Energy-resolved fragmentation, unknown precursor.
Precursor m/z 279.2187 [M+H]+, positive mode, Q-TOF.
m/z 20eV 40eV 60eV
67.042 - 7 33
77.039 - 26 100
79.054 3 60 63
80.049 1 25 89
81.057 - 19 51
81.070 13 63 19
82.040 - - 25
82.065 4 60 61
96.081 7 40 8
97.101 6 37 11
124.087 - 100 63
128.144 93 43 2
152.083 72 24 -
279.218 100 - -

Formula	C15H26N4O
Smiles	CC1CCC(N(C)C(=O)CCCCc2c[nH]nn2)CC1
